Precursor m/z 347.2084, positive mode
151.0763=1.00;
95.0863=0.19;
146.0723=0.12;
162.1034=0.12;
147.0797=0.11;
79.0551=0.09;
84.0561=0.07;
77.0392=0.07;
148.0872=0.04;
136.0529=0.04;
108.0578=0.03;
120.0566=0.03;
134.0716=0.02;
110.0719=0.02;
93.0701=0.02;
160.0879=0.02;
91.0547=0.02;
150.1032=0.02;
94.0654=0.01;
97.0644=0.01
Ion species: [M+H]+
Molecular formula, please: C18H26N4O3
Give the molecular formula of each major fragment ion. 162.1034 C9H12N3+, 151.0763 C9H11O2+, 148.0872 C8H10N3+, 146.0723 C8H8N3+, 95.0863 C7H11+, 84.0561 C3H6N3+, 79.0551 C6H7+, 77.0392 C6H5+
Functional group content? amide, alcohol, furan
2D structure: CCc1cc(C(=O)NCC2CC(c3nncn3C)CC2O)oc1CC
Instrument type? Bruker timsTOF Pro 2
Which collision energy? 60 eV
CCS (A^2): 190.5
